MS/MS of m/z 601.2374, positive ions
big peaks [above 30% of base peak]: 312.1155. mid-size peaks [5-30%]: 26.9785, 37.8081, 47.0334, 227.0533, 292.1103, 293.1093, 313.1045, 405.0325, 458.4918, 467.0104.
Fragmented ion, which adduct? [2M+Na]+. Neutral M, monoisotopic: 289.1238. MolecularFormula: C12H17F2N3O3. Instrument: Bruker timsTOF Pro 2. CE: 40 eV. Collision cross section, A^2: 219.8.
